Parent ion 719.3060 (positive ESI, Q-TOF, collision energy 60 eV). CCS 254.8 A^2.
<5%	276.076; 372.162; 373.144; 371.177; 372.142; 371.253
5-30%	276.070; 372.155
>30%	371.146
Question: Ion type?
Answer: [2M+Na]+
Question: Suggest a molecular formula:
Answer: C20H20N4O2
Question: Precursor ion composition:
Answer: C40H40N8NaO4+
Question: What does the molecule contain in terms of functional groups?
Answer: amide, benzene ring, pyridine
Question: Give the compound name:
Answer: 1,5-dimethyl-N-(2-{[(pyridin-3-yl)methyl]carbamoyl}phenyl)-1H-pyrrole-2-carboxamide
Question: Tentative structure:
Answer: Cc1ccc(C(=O)Nc2ccccc2C(=O)NCc2cccnc2)n1C
